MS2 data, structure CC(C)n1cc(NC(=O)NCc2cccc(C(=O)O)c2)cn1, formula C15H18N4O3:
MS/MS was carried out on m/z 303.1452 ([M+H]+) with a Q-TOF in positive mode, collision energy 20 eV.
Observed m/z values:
ProductMz	I(rel)
84.056	0.06
110.036	0.06
126.104	0.05
135.045	0.06
152.083	0.22
243.088	1.00
261.099	0.33
285.135	0.50
303.146	0.76
CCS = 176.3
